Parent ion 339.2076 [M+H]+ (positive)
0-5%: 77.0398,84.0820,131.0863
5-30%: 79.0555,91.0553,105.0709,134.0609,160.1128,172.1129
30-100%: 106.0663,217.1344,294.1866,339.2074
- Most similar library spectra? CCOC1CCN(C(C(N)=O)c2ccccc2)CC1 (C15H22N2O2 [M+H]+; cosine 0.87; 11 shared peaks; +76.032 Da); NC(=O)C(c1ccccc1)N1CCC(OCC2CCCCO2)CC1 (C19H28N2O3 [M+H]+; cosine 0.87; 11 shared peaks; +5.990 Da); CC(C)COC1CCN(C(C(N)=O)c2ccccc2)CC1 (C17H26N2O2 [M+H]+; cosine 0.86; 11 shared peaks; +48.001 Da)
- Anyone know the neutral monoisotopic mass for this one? 338.1994
- Candidate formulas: C15H32Cl2N4 (-0.2 ppm), C19H31O3P (-2.2 ppm), C21H26N2O2 (+2.6 ppm); 30 CHNOPSFCl formulas within 10 ppm
- Which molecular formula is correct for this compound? C21H26N2O2
- Top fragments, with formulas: 294.1866 C20H24NO+; 217.1344 C13H17N2O+; 172.1129 C12H14N+; 160.1128 C11H14N+; 134.0609 C8H8NO+; 106.0663 C7H8N+; 105.0709 C8H9+; 79.0555 C6H7+
- Which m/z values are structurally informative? 91.0553 = benzyl/tropylium, 84.0820 = tetrahydropyridinium (piperidine type), 77.0398 = phenyl
- Inferred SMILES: NC(=O)C(c1ccccc1)N1CCC(OCCc2ccccc2)CC1
- Which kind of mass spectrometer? Bruker timsTOF Pro 2
- Energy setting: 20/40/60 eV combined
- CCS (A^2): 179.0
